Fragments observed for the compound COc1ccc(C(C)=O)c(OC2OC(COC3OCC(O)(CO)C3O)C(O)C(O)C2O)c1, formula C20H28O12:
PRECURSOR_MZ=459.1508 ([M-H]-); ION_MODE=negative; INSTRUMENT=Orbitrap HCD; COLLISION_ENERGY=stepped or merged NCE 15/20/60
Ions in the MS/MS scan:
89.0239 0.10
150.0314 0.40
165.0548 1.00
233.0652 0.13
293.0868 0.67
